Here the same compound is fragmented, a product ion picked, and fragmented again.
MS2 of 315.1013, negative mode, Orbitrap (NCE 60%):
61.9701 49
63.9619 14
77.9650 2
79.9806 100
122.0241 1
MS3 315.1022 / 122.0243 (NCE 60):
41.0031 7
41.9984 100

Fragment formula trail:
C13H19N2O5S-, minus C7H15NO3S gives C6H4NO2-
1. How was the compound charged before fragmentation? [M-H]-
2. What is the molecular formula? C13H20N2O5S
3. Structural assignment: CCC1(NC(=O)c2cc(S(N)(=O)=O)c(C)o2)CCOCC1
